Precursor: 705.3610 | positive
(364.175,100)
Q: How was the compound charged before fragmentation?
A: [2M+Na]+
Q: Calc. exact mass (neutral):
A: 341.1852
Q: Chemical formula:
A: C18H23N5O2
Q: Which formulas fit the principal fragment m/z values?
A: 364.175 C18H23N5NaO2+
Q: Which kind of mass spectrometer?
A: Bruker timsTOF Pro 2
Q: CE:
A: 40 eV
Q: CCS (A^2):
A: 270.6
